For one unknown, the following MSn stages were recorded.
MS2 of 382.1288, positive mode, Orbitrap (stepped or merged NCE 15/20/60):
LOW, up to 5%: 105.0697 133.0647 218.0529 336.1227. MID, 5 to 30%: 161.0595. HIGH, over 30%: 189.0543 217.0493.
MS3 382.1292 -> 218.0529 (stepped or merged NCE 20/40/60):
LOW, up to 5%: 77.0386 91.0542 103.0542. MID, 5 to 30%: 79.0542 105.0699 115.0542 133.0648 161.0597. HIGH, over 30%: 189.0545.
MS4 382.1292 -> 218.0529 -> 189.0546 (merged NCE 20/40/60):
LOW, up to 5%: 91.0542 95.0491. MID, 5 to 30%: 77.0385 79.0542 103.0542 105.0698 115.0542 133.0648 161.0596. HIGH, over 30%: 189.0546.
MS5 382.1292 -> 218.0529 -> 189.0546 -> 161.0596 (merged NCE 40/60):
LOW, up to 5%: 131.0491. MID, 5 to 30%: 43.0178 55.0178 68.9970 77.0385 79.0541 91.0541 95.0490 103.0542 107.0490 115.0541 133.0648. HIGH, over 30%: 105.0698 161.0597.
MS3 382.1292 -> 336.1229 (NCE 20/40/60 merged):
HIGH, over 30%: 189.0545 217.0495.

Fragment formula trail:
C21H20NO6+ -(CH2O2)-> C20H18NO4+
adduct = [M+H]+
formula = C21H19NO6
name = EiM07-28439
smiles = Cc1c(CC(=O)NC(Cc2ccccc2)C(=O)O)c(=O)oc2cc(O)ccc12
